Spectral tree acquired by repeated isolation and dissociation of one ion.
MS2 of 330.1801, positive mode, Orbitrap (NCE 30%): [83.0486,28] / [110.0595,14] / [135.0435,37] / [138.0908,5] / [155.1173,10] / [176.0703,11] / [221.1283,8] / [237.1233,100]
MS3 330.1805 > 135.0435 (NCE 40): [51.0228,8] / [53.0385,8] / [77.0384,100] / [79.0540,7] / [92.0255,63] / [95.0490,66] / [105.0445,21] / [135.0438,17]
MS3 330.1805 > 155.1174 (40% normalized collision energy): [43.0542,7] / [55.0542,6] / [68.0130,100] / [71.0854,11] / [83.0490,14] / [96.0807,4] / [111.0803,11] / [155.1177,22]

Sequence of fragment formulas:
C18H24N3O3+ -(C10H9NO2)-> C8H15N2O+
Question: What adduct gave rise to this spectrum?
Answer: [M+H]+
Question: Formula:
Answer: C18H23N3O3
Question: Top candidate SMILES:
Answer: CC1(C)CC(=O)CC(=NNC(=O)CCC(=O)Nc2ccccc2)C1
